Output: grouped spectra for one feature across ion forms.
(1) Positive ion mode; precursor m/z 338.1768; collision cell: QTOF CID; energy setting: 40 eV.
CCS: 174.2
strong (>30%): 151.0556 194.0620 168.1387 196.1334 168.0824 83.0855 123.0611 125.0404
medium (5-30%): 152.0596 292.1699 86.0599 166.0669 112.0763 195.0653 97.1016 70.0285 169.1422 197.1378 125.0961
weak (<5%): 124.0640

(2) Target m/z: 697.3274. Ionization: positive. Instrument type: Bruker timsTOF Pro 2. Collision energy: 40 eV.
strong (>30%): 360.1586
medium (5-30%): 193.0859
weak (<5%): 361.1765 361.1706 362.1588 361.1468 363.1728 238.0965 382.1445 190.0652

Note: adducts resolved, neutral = 337.1695 from 338.1768 as [M+H]+, 337.1691 from 697.3274 as [2M+Na]+.
- Molecular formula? C18H24FNO4
- Write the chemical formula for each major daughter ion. from the [2M+Na]+ precursor, 360.1586 C18H24FNNaO4+, 193.0859 C11H13O3+
- Structure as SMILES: O=C(N1CCOc2cc(F)ccc2C1)C(C)(CC(=O)O)CC(C)C
